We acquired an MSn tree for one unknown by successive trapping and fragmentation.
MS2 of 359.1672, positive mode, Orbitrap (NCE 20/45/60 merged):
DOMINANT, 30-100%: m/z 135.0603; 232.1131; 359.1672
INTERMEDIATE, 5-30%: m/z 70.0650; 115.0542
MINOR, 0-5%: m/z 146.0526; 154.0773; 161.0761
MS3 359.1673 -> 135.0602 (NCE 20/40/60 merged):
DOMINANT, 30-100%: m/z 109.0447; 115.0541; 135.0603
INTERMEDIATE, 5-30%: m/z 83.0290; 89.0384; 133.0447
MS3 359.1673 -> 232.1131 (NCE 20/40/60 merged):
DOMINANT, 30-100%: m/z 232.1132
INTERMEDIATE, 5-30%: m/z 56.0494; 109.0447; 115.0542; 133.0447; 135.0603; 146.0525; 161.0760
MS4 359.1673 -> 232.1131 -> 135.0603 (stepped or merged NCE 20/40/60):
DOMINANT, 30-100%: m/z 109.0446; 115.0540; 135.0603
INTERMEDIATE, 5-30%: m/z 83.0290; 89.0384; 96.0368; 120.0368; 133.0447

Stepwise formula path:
C19H21F2N4O+ -(C10H13FN4O)-> C9H8F+
C19H21F2N4O+ -(C5H6FN3)-> C14H15FNO+ -(C5H7NO)-> C9H8F+
{"adduct": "[M+H]+", "formula": "C19H20F2N4O", "smiles": "Cc1ncnc(N2CCN(C(=O)C3(c4ccc(F)cc4)CC3)CC2)c1F"}
